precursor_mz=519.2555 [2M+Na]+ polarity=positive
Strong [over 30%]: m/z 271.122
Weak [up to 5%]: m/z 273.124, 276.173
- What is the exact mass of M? 248.1325
- Write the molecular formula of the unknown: C14H17FN2O
- Formula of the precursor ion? C28H34F2N4NaO2+
- Instrument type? Bruker timsTOF Pro 2
- CE: 20 eV
- Collision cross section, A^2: 237.1
